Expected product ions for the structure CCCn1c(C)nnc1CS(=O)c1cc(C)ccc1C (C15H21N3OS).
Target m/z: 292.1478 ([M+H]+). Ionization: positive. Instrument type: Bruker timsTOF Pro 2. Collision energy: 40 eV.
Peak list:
#m/z	intensité
97.0640	0.22
98.0717	0.11
111.0796	1.00
124.0875	0.47
138.1032	0.03
139.1110	0.09
CCS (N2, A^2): 161.8
